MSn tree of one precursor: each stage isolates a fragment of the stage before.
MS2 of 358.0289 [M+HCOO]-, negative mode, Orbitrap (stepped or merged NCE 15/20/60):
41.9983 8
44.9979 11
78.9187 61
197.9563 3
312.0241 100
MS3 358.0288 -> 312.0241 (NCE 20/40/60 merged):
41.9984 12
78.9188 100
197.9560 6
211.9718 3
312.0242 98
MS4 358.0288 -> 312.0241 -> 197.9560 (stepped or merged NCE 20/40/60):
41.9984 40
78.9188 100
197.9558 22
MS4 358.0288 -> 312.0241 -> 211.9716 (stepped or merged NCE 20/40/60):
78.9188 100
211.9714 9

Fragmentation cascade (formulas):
C14H17BrNO5- -(CH2O2)-> C13H15BrNO3- -(C6H10O2)-> C7H5BrNO-
C14H17BrNO5- -(CH2O2)-> C13H15BrNO3- -(C5H8O2)-> C8H7BrNO-
1. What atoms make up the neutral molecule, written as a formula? C13H16BrNO3
2. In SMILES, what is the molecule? O=C(NCC1(O)CCOCC1)c1cccc(Br)c1
